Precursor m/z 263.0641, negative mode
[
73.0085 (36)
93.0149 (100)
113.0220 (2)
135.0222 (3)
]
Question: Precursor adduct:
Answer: [M-H]-
Question: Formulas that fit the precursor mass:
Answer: C8H16N4O2S2 (-0.3 ppm), C13H10F2N2O2 (+1.3 ppm), C15H14ClFO (-1.3 ppm), C10H11F3N2O3 (-3.0 ppm); 31 CHNOPSFCl formulas within 10 ppm
Question: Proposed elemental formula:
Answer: C13H10F2N2O2
Question: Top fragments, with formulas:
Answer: 93.0149 C6H2F-, 73.0085 C6H-
Question: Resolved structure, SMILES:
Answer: O=C(Nc1ccc(OC)nc1)c1ccc(F)cc1F
Question: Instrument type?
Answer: Bruker timsTOF Pro 2
Question: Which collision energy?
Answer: 60 eV
Question: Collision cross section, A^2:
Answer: 156.7
